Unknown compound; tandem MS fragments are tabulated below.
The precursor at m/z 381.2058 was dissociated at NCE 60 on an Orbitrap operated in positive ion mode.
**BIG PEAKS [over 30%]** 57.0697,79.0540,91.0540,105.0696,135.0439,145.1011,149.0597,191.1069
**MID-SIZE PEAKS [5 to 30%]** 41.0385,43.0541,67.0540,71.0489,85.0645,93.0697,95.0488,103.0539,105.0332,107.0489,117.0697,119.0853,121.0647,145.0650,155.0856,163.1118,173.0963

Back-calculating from [M+H]+, 381.2058 - 1.0073 yields a neutral mass of 380.1985 Da.
How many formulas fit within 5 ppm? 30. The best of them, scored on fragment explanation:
C24H28O4 -0.6 ppm, 100%
C19H29ClN4O2 +1.6 ppm, 100%
C21H29FO5 -3.6 ppm, 100%
Tie-break: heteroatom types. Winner C24H28O4 (-0.6 ppm, RDBE 11); runner-up C21H29FO5 needs more element kinds.
Product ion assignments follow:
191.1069 C12H15O2+, loss of C12H14O2
173.0963 C12H13O+, loss of C12H16O3
149.0597 C9H9O2+, loss of C15H20O2
145.1011 C11H13+, loss of C13H16O4
135.0439 C8H7O2+, loss of C16H22O2
105.0696 C8H9+, loss of C16H20O4
91.0540 C7H7+, loss of C17H22O4
79.0540 C6H7+, loss of C18H22O4
57.0697 C4H9+, loss of C20H20O4; butyl cation
Which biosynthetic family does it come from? Polyketides > Cyclic polyketides
The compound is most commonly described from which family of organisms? Apiaceae
Result: Levistilide A | C24H28O4 | CCCC=C1OC(=O)C2=C1CCC1C3C=C4C(=O)OC(=CCCC)C4(CC3)C21
